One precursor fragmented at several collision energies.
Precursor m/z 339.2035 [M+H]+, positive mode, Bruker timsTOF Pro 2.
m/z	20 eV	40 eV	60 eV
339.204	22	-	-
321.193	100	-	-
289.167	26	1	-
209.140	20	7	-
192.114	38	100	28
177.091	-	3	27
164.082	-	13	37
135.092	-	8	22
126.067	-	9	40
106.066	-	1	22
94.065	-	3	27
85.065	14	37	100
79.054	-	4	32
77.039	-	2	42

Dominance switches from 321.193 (C16H25N4O3+) to 85.065 (C5H9O+) across the collision energy range.
Question: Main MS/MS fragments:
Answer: 321.193 C16H25N4O3+, 289.167 C15H21N4O2+, 209.140 C10H17N4O+, 192.114 C10H14N3O+, 177.091 C11H13O2+, 164.082 C8H10N3O+, 126.067 C5H8N3O+, 106.066 C7H8N+
Question: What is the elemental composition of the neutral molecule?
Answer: C16H26N4O4
Question: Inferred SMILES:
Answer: COC1(C(=O)NCC2CC(c3nn(C)c(=O)n3C)CC2O)CCC1
